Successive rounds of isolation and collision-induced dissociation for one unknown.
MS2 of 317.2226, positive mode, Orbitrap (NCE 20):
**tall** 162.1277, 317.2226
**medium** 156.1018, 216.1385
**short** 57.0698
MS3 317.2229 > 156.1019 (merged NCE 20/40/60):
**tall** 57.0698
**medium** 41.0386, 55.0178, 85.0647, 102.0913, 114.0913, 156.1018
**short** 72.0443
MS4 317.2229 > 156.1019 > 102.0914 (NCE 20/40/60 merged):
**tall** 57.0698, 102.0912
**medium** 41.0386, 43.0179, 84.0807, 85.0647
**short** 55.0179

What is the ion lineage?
C19H29N2O2+ -(C11H15N)-> C8H14NO2+ -(C3H2O)-> C5H12NO+
Question: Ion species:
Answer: [M+H]+
Question: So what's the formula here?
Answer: C19H28N2O2
Question: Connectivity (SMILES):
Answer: CC(C)(C)C(=O)NCCC(=O)N1CCCC1Cc1ccccc1
